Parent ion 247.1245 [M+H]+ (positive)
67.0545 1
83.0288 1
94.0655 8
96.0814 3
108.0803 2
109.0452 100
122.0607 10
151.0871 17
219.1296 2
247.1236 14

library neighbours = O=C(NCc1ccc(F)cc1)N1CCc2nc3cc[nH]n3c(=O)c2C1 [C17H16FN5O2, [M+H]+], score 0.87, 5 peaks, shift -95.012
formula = C14H15FN2O
fragments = 151.0871 C8H11N2O+; 122.0607 C7H8NO+; 109.0452 C7H6F+; 96.0814 C6H10N+; 94.0655 C6H8N+
smiles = N#CC1(C(=O)NCc2ccccc2F)CCCC1
name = 1-cyano-N-[(2-fluorophenyl)methyl]cyclopentane-1-carboxamide
instrument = Bruker timsTOF Pro 2
collision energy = 20 eV
ccs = 155.7
